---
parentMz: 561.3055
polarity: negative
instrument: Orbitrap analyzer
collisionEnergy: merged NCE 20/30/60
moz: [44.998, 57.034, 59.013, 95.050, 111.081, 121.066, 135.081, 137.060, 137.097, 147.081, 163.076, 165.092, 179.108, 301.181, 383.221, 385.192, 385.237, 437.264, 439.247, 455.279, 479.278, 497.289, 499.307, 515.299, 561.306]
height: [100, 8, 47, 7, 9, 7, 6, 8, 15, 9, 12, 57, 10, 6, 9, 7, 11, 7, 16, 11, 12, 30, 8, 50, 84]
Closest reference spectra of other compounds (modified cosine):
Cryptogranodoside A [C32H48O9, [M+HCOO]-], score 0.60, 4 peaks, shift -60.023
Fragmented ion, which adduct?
[M+HCOO]-
Monoisotopic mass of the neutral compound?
516.3087
Neutral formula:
C30H44O7
Give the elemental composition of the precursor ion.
C31H45O9-
